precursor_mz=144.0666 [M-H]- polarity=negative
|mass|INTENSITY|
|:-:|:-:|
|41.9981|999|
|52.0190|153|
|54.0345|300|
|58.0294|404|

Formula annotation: C6H11NO3. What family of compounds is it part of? Carboxylic acids and derivatives / Amino acids, peptides, and analogues. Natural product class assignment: Fatty acids; Fatty Acids and Conjugates; Unsaturated fatty acids. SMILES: C(CCC(=O)O)NC(C)=O. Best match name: 4-Acetamidobutyric acid. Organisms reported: Homo sapiens. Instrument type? Orbitrap ID-X. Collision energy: 60% (normalized).
